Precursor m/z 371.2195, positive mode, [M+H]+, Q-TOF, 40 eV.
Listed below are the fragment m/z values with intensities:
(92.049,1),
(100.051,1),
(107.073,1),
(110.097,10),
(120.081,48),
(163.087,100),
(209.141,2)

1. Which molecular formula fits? C19H26N6O2
2. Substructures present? urea, pyridine, pyrrolidine
3. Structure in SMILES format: Cc1ccc(CCNC(=O)N2CCC(C3CC3)C2c2n[nH]c(=O)n2C)nc1
